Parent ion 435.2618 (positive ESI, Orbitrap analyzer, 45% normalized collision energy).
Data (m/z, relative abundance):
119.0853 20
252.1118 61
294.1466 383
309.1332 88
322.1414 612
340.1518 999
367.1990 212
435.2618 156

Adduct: [M+H]+
Which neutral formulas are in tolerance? C23H30N8O (+0.6 ppm), C22H40ClFN2OS (+2.6 ppm), C28H32F2N2 (+2.7 ppm), C22H42O4S2 (+4.8 ppm); 37 CHNOPSFCl formulas within 5 ppm
Molecular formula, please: C23H30N8O
Class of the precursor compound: Diazinanes / Piperazines
Give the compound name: Ribociclib
Translate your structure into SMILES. C1CN(c2ccc(Nc3ncc4cc(C(=O)N(C)C)n(C5CCCC5)c4n3)nc2)CCN1
